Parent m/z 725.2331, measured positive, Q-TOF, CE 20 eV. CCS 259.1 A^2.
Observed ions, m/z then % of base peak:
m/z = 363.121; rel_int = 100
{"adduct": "[2M+H]+", "formula": "C18H14N6O3", "precursor_ion": "C36H29N12O6+"}
